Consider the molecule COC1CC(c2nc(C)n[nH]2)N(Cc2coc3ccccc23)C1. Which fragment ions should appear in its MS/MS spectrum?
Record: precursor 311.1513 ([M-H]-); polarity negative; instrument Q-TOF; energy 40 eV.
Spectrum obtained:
BIG PEAKS: [108.0570 [C5H6N3-] / 147.0675 [C7H7N4-] / 148.0560 / 158.0608 [C10H8NO-] / 184.0769 [C12H10NO-]]
MID-SIZE PEAKS: [119.0506 [C8H7O-] / 120.0568 [C6H6N3-] / 122.0718 [C6H8N3-] / 134.0727 [C7H8N3-] / 137.0589 / 146.0625 [C9H8NO-] / 175.0614]
